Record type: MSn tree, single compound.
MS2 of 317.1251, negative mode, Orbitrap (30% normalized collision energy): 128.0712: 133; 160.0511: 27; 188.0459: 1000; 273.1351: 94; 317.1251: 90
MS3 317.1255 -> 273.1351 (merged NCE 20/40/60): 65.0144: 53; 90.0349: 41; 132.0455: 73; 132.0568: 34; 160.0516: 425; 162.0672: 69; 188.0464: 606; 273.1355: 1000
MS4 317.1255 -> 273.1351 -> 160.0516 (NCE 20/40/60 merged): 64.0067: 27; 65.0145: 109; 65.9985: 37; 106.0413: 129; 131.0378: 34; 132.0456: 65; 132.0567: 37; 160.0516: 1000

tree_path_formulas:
C15H17N4O4- -(CO2)-> C14H17N4O2- -(C6H11NO)-> C8H6N3O-
Question: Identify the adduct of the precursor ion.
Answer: [M-H]-
Question: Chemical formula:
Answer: C15H18N4O4
Question: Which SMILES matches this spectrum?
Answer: Cc1nc2cc[nH]n2c(=O)c1CC(=O)N1CCCC(C(=O)O)C1
